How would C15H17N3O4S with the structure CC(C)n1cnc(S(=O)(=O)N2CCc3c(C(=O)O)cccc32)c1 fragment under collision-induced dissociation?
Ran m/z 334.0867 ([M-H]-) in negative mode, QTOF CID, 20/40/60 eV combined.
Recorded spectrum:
FAINT: m/z 290.097
MODERATE: m/z 82.018 109.077 116.050 117.057 129.984 160.040 161.048 172.031 173.040
INTENSE: m/z 248.051 334.088
Collision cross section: 170.6
